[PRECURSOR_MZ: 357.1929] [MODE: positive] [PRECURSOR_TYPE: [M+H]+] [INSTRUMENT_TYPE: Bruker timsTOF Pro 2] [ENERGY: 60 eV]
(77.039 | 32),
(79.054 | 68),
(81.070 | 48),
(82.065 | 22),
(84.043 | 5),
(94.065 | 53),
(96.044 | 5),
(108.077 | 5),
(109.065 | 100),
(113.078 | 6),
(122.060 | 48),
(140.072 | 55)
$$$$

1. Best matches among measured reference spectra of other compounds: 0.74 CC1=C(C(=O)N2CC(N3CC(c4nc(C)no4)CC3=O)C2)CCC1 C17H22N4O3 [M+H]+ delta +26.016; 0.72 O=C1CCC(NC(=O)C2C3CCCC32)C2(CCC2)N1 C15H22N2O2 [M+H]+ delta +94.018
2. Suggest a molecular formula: C19H24N4O3
3. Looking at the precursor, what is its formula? C19H25N4O3+
4. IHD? 10
5. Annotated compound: 4-(3-cyclopropyl-1,2,4-oxadiazol-5-yl)-1-[1-(2-methylcyclopent-1-ene-1-carbonyl)azetidin-3-yl]pyrrolidin-2-one
6. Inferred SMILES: CC1=C(C(=O)N2CC(N3CC(c4nc(C5CC5)no4)CC3=O)C2)CCC1
